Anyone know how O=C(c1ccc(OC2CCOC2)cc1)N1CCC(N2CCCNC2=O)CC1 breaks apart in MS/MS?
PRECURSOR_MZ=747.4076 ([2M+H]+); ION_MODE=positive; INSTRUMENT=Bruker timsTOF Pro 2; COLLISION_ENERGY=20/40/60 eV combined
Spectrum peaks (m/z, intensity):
121.0288	10% "C7H5O2+"
166.1346	9% "C9H16N3+"
191.0709	44% "C11H11O3+"
374.2084	100% "C20H28N3O4+"
